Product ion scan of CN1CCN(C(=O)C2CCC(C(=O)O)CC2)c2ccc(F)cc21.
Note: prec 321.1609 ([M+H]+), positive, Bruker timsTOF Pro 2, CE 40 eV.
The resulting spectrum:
79.0547	11
81.0703	100
99.0811	2
109.0651	16
127.0757	9
137.0514	3
139.0670	2
151.0671	5
152.0747	41
165.0824	2
166.0902	7
167.0981	31
CCS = 177.1
